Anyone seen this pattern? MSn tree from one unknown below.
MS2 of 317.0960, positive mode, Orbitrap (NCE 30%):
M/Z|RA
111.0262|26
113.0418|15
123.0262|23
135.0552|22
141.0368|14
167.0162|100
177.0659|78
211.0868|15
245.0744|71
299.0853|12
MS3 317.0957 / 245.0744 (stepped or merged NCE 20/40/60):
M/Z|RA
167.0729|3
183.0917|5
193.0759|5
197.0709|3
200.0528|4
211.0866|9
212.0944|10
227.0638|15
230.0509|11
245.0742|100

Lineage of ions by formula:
C16H17N2O3S+, minus C3H4O2 gives C13H13N2OS+
Question: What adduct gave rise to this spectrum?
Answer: [M+H]+
Question: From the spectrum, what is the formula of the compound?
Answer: C16H16N2O3S
Question: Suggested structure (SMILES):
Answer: c1(NC(C)=O)cccc(NC(=O)c2cc3c(s2)CCOC3)c1
